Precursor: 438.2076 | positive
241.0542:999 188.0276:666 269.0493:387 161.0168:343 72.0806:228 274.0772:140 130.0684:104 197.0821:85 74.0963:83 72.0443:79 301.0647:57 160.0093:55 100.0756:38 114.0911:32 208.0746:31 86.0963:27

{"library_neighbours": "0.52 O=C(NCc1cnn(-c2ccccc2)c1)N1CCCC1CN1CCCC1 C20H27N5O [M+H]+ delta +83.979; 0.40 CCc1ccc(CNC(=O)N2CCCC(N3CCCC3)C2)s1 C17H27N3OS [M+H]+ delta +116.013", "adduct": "[M+H]+", "neutral_mass": "437.1998", "formula": "C22H27N7OS", "fragments": "269.0493 C13H9N4OS+, 241.0542 C12H9N4S+, 197.0821 C11H9N4+, 130.0684 C6H12NS+, 72.0806 C4H10N+", "smiles": "n12nc(CCn3nc(C)cc3C)nc1c1ccccc1nc2SCC(=O)N(CC)CC", "instrument": "Orbitrap ID-X", "collision_energy": "NCE 60%"}
